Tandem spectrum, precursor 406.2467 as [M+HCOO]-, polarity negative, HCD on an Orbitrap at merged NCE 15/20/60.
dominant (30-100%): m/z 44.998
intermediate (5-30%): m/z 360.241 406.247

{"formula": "C19H31N5O2", "neutral_losses": "CH2O2 (formic acid from the adduct) to 360.241", "rdbe": "7", "groups": "urea; piperidine", "smiles": "O=C(NC1CCOC2(CCCCC2)C1)N1CCCC(Cn2ccnn2)C1"}
